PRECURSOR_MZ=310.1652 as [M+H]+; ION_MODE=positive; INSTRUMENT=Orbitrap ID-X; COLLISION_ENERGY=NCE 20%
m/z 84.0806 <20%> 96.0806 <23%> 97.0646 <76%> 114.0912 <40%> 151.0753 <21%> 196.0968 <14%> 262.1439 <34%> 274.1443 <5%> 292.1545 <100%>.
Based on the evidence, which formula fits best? C16H23NO5
Major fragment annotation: 292.1545 C16H22NO4+; 262.1439 C15H20NO3+; 114.0912 C6H12NO+; 97.0646 C6H9O+; 96.0806 C6H10N+
Groups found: amide; alcohol; methoxy; benzene ring
Give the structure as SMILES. COc1ccc(CC(=O)NCC2(O)CCOCC2)cc1OC
